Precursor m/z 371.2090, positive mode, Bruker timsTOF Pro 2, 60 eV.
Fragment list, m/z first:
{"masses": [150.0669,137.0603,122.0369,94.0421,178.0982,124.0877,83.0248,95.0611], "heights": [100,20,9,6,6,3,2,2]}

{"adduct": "[M+H]+", "neutral_mass": "370.2005", "precursor_ion": "C20H27N4O3+", "fragments": "178.0982 C9H12N3O+, 150.0669 C7H8N3O+, 137.0603 C8H9O2+", "formula": "C20H26N4O3", "rdbe": "10", "smiles": "COc1cc(CN(C(=O)Nc2cc(C3CCC3)nn2C)C2CC2)ccc1O", "name": "3-(3-cyclobutyl-1-methyl-1H-pyrazol-5-yl)-1-cyclopropyl-1-[(4-hydroxy-3-methoxyphenyl)methyl]urea"}
